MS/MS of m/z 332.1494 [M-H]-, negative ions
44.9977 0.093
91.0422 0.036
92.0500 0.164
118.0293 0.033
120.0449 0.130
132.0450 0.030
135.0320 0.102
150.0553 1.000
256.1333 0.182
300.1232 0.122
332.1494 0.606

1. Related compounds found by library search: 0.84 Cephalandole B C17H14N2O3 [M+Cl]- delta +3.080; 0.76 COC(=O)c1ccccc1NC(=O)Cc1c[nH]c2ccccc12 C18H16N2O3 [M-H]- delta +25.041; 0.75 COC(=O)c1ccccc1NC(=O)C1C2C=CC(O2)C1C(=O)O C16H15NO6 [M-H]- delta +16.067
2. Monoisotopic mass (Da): 333.1576
3. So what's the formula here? C18H23NO5
4. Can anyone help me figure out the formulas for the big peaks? 300.1232 C17H18NO4-, 256.1333 C16H18NO2-, 150.0553 C8H8NO2-, 120.0449 C7H6NO-, 92.0500 C6H6N-
5. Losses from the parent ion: CH4O (methanol) to 300.1232
6. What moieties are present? carboxylic acid; ester; amide; methoxy; benzene ring
7. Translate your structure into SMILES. COC(=O)c1ccccc1NC(=O)C1CCC(C)(C(=O)O)C1(C)C
8. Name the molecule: Benzoic acid, 2-[(3-carboxy-2,2,3-trimethylcyclopentanecarbonyl)amino]-, methyl ester
9. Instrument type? Orbitrap ID-X
10. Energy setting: stepped or merged NCE 20/30/60
